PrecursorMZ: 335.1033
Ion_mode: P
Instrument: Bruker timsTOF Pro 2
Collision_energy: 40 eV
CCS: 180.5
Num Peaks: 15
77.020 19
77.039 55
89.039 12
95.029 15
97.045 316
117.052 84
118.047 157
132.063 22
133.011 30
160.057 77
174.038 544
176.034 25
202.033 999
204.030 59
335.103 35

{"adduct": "[M+H]+", "formula": "C17H16F2N2OS", "smiles": "Cc1nc(-c2ccc(C(=O)N3CCC(=C(F)F)CC3)cc2)cs1"}
